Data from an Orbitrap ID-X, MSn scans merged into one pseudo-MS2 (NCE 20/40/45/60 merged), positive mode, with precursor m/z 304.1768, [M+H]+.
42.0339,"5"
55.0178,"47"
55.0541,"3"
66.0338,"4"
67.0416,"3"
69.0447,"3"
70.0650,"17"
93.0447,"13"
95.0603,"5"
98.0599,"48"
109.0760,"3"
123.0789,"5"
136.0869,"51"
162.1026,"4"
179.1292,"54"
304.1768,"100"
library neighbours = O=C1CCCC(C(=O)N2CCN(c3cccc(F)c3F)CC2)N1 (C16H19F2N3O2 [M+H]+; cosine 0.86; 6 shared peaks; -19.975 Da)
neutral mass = 303.1695
candidate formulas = C15H21N5O2 (0.0 ppm), C7H23ClFN9O (-1.0 ppm), C12H25ClF3N3 (+2.0 ppm), C14H25NO6 (+4.4 ppm); 9 CHNOPSFCl formulas within 5 ppm
formula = C15H21N5O2
precursor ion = C15H22N5O2+
fragments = 179.1292 C9H15N4+, 136.0869 C7H10N3+, 98.0599 C5H8NO+, 95.0603 C5H7N2+, 93.0447 C5H5N2+, 70.0650 C4H8N+, 55.0178 C3H3O+, 42.0339 C2H4N+
groups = amide; lactam; piperazine; pyrimidine
smiles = C1CN(C(=O)C2CCCC(=O)N2)CCN1c1ccnc(C)n1
